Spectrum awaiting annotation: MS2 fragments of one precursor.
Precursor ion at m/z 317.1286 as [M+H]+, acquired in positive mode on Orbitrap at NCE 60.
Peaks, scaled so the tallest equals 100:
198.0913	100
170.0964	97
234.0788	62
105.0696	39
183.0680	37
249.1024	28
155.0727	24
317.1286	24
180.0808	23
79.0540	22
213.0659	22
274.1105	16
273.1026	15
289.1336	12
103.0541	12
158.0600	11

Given [M+H]+, one obtains M = 317.1286 - 1.0073 = 316.1213 Da.
27 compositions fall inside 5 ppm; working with C20H16N2O2 (+0.5 ppm; RDBE 14).
Main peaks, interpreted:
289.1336 C19H17N2O+, loss of carbon monoxide (CO)
274.1105 C18H14N2O+, loss of C2H3O
273.1026 C18H13N2O+, loss of C2H4O
249.1024 C16H13N2O+, loss of C4H4O
234.0788 C15H10N2O+, loss of C5H7O
213.0659 C12H9N2O2+, loss of C8H8
105.0696 C8H9+, loss of C12H8N2O2
It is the C20H16N2O2 compound drawn as c1c(C)ccc(-n2c(-c3ccco3)nc3ccccc3c2=O)c1C.
